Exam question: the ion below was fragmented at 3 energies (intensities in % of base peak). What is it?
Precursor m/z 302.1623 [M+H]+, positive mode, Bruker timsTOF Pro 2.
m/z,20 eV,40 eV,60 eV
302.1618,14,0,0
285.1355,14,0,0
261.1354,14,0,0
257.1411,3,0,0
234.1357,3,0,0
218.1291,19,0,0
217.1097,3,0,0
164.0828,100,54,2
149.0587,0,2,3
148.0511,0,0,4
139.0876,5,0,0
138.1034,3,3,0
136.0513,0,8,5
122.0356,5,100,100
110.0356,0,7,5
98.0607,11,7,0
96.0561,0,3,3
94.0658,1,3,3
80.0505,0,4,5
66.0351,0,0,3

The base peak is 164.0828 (C8H10N3O+) when the collision energy is low and 122.0356 (C5H4N3O+) when it is high.
1. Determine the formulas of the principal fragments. 285.1355 C15H17N4O2+; 164.0828 C8H10N3O+; 122.0356 C5H4N3O+
2. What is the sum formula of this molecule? C15H19N5O2
3. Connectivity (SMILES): Cc1noc(C2CC2)c1NC(=O)Nc1cc(C2CC2C)n[nH]1
